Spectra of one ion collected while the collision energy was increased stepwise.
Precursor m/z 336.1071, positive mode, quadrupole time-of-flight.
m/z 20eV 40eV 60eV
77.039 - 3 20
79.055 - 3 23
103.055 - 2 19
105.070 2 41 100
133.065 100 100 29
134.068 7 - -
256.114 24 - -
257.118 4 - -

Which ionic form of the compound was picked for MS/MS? [M+H]+
Assign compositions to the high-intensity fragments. 256.114 C16H15FNO+; 105.070 C8H9+
What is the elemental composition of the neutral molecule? C17H18FNO3S
Structure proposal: Cc1cccc(C(=O)Nc2ccc(CS(C)(=O)=O)c(F)c2)c1C
